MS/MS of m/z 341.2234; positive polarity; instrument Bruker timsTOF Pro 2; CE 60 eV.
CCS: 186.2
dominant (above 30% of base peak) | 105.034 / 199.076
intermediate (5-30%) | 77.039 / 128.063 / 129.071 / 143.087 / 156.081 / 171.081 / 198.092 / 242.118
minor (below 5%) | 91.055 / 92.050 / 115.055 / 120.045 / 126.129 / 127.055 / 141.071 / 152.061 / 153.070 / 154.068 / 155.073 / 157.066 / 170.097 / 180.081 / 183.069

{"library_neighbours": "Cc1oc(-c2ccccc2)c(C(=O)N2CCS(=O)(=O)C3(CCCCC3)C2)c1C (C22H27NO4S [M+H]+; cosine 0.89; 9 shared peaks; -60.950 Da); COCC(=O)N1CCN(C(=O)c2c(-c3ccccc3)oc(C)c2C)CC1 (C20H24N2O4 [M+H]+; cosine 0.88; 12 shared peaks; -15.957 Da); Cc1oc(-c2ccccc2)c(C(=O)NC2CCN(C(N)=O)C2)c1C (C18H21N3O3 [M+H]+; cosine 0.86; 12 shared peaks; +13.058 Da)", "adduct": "[M+H]+", "formula": "C21H28N2O2", "fragments": "199.076 C13H11O2+, 171.081 C12H11O+, 143.087 C11H11+, 105.034 C7H5O+, 77.039 C6H5+", "groups": "amide; tertiary amine; benzene ring; piperidine; furan", "smiles": "Cc1oc(-c2ccccc2)c(C(=O)NCCN2CCCCC2C)c1C"}
